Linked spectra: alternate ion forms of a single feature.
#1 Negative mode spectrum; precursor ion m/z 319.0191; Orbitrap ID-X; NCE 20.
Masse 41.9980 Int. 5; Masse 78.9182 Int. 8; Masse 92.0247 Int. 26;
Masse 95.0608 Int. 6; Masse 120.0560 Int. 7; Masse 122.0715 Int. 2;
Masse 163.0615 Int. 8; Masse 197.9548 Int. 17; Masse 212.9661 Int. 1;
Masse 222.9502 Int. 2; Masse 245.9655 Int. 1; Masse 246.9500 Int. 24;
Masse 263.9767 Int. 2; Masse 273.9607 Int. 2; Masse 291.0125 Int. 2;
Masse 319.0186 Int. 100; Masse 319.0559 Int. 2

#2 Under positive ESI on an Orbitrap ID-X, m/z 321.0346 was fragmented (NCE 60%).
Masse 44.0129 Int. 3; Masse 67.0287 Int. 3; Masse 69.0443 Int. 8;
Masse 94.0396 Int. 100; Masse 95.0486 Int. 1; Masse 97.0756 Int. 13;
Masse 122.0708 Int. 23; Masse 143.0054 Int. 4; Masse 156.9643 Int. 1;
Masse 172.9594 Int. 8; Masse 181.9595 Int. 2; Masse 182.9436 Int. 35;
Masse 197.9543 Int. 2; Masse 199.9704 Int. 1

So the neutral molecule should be 320.0264 from 319.0191 as [M-H]-; 320.0273 from 321.0346 as [M+H]+.
Formula: C13H13BrN4O
Fragments: from the [M-H]- precursor, 197.9548 C7H5BrNO-, 163.0615 C7H7N4O-, 120.0560 C6H6N3-, 92.0247 C4H2N3-, 78.9182 Br-
Smiles: CCn1cc(C=NNC(=O)c2ccc(Br)cc2)cn1
